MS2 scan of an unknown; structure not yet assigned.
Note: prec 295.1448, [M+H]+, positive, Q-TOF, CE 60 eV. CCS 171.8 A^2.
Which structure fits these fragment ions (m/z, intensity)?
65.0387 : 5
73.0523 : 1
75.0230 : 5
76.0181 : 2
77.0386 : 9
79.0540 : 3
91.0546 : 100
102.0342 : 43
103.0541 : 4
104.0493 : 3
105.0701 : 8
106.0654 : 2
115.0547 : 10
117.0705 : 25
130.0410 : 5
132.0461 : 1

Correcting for [M+H]+, the parent compound comes out at 295.1448 - 1.0073 = 294.1375 Da.
Within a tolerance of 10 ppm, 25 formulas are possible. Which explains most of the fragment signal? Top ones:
C11H18N8S 0.0 ppm, 100%
C18H18N2O2 +2.4 ppm, 100%
C13H19ClN6 +5.3 ppm, 100%
Explained-intensity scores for C18H18N2O2 and C11H18N8S are indistinguishable; the molecular formula is C18H18N2O2 (+2.4 ppm, RDBE 11).
Interpreting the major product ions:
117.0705 C9H9+, loss of C9H10N2O2
115.0547 C9H7+, loss of C9H12N2O2
105.0701 C8H9+, loss of C10H10N2O2
103.0541 C8H7+, loss of C10H12N2O2
102.0342 C7H4N+, loss of C11H15NO2
91.0546 C7H7+, loss of C11H12N2O2; benzyl/tropylium
77.0386 C6H5+, loss of C12H14N2O2; phenyl
75.0230 C6H3+, loss of C12H16N2O2
65.0387 C5H5+, loss of C13H14N2O2
Give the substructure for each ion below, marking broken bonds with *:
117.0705 *CCCc1ccccc1
105.0701 *CCc1ccccc1
103.0541 *CCc1ccccc1
102.0342 *c1cccc(C#N)c1
Note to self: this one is N#Cc1cccc(OCC(=O)NCCCc2ccccc2)c1, C18H18N2O2.
